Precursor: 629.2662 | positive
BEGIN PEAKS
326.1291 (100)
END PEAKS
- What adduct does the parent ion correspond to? [2M+Na]+
- Formula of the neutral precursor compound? C16H18FN3O2
- From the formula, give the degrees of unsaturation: 9
- MS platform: Bruker timsTOF Pro 2
- Energy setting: 40 eV
- CCS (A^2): 233.5
